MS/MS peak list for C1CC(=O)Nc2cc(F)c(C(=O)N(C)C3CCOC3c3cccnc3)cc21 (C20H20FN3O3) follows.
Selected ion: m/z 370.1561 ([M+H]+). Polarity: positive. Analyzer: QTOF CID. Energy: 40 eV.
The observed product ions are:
148.076	100
192.046	76	C10H7FNO2+
131.050	7	C9H7O+
130.065	4	C9H8N+
121.065	3	C8H9O+
